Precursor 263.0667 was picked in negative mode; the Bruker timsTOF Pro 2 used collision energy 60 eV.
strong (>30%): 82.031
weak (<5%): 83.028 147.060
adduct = [M-H]-
formula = C12H12N2O5
precursor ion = C12H11N2O5-
fragments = 82.031 C4H4NO-
smiles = Cc1cc(C(=O)NCc2cc(C)c(C(=O)O)o2)no1
